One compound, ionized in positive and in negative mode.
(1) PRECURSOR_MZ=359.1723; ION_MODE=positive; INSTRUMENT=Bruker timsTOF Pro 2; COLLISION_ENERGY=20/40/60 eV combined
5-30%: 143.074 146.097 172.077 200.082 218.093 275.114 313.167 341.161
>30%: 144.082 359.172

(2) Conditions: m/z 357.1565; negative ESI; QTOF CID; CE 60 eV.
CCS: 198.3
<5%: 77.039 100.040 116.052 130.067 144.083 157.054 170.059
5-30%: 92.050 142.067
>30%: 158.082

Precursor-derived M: 358.1650 from 359.1723 as [M+H]+, 358.1638 from 357.1565 as [M-H]-.
1. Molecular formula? C18H22N4O4
2. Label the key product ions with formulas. from the [M-H]- precursor, 158.082 C7H12NO3-; 92.050 C6H6N-
3. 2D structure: C1CC(N(CC(=O)O)C(=O)Cc2nnn(-c3ccccc3)c2C)CCO1
4. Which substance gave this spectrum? 2-[2-(5-methyl-1-phenyl-1H-1,2,3-triazol-4-yl)-N-(oxan-4-yl)acetamido]acetic acid
